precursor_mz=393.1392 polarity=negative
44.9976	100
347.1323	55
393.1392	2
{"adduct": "[M+HCOO]-", "neutral_mass": "348.1398", "formula": "C17H18F2N4O2", "fragments": "347.1323 C17H17F2N4O2-", "groups": "amide; benzene ring; pyrrolidine; pyrazole; aryl fluoride", "smiles": "C1(n2cc(NC(C)=O)cn2)CCN(C(=O)Cc2ccc(F)cc2F)C1", "instrument": "Orbitrap ID-X", "collision_energy": "NCE 15%"}
